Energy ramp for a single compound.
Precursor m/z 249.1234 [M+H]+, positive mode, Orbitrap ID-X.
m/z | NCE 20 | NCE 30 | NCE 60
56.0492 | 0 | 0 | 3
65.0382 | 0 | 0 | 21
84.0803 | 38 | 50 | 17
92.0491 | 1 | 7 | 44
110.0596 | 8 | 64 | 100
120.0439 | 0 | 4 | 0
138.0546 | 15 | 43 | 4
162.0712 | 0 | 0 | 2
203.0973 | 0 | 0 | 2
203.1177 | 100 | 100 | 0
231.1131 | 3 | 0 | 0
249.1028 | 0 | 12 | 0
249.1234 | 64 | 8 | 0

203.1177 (C12H15N2O+) rules the low-energy spectrum, and 110.0596 (C6H8NO+) rules the high-energy one.
Molecular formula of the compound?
C13H16N2O3
Proposed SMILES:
Cc1cccc(C(=O)N2CCCCC2C(=O)O)n1
State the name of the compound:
1-(6-methylpyridine-2-carbonyl)piperidine-2-carboxylic acid
